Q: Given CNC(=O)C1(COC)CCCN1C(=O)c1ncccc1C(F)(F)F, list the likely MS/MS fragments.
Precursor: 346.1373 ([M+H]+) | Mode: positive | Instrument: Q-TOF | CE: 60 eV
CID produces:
ions = [(82.0655, 3, "C5H8N+"), (98.0603, 14, "C5H8NO+"), (113.0836, 3, "C6H11NO+"), (114.0913, 3, "C6H12NO+"), (126.0151, 10, "C6H2F2N+"), (146.0217, 100, "C6H3F3N+")]
Ion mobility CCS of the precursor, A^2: 169.0
